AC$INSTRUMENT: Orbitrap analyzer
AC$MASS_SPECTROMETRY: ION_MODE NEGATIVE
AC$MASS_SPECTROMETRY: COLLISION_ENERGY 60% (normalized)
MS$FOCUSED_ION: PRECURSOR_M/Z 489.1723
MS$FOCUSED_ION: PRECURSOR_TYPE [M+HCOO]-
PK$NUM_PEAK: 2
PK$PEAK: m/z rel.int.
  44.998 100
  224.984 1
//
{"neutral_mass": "444.1744", "formula": "C21H25FN6O2S", "groups": "sulfonamide; benzene ring; pyrazole; aryl fluoride", "smiles": "CCn1nc(C)c(S(=O)(=O)N(C)C2CN(c3ccc(-c4ccc(F)cc4)nn3)C2)c1C"}
